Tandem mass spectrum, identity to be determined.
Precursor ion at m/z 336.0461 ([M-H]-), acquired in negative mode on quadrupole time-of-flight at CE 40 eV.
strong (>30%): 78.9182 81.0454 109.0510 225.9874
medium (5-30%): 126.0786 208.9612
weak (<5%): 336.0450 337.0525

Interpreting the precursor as [M-H]- gives M = 336.0461 + 1.0073, i.e. 337.0534 Da.
Elemental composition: C13H16BrN5O, -1.3 ppm, RDBE 8.
Subformula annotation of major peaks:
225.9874 C9H9BrNO-, loss of C4H6N4
208.9612 C9H6BrO-, loss of C4H9N5
126.0786 C4H8N5-, loss of C9H7BrO
109.0510 C4H5N4-, loss of C9H10BrNO
78.9182 Br-, loss of C13H15N5O; bromide
Verdict: CC(C)(NC(=O)CCc1ccc(Br)cc1)c1nnn[nH]1 (formula C13H16BrN5O).
